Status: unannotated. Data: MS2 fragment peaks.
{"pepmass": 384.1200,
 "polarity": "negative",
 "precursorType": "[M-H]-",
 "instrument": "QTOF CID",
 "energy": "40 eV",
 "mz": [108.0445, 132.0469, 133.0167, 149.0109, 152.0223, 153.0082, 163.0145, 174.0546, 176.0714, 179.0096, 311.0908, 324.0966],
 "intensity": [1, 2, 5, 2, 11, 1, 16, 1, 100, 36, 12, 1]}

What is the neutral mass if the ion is [M-H]-? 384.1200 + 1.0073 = 385.1273 Da.
Within 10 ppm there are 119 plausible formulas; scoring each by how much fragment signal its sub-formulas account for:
C19H19N3O6 -0.3 ppm, 100%
C14H20ClN7O4 +1.9 ppm, 100%
C12H19N9O4S -2.1 ppm, 100%
Candidate C19H19N3O6 preferred (-0.3 ppm, RDBE 12); candidates such as C14H20ClN7O4 achieve the same coverage only with more heteroatom kinds.
Proposed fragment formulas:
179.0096 C7H3N2O4-, loss of C12H15NO2
176.0714 C10H10NO2-, loss of C9H8N2O4
163.0145 C7H3N2O3-, loss of C12H15NO3
133.0167 C7H3NO2-, loss of C12H15N2O4
These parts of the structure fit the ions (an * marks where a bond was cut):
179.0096 *Oc1ccc([N+](=O)[O-])cc1NC(*)=O
176.0714 *Oc1cccc(N2CCCC2=O)c1
163.0145 *C(=O)Nc1cc([N+](=O)[O-])ccc1*
The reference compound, COc1ccc([N+](=O)[O-])cc1NC(=O)COc1cccc(N2CCCC2=O)c1, has the formula C19H19N3O6.
